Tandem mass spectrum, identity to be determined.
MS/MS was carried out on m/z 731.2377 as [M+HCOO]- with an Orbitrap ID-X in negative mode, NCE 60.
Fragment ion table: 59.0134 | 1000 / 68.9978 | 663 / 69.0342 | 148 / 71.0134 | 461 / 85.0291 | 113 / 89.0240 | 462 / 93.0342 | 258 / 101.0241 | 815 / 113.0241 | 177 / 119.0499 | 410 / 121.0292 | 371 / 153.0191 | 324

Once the [M+HCOO]- adduct is accounted for, M = 731.2377 - 44.9982 = 686.2395 Da.
With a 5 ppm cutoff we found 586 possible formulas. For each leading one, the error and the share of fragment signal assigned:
C27H38N6O15 0.0 ppm, 100%
C35H42O12S -0.3 ppm, 100%
C31H42O17 -3.9 ppm, 100%
Tie-break: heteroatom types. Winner C31H42O17 (-3.9 ppm, RDBE 11); runner-up C27H38N6O15 needs more element kinds.
Here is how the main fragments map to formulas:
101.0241 C4H5O3-, loss of C28H38O16
89.0240 C3H5O3-, loss of C29H38O16
71.0134 C3H3O2-, loss of C29H40O17
68.9978 C3HO2-, loss of C29H42O17
59.0134 C2H3O2-, loss of C30H40O17; acetate or sugar cross-ring ion
Pretty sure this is Nuezhenide, C31H42O17, SMILES CC=C1C(OC2OC(CO)C(O)C(O)C2O)OC=C(C(=O)OC)C1CC(=O)OCC1OC(OCCc2ccc(O)cc2)C(O)C(O)C1O.
NPClassifier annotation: Terpenoids / Monoterpenoids / Secoiridoid monoterpenoids
Family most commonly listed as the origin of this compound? Oleaceae
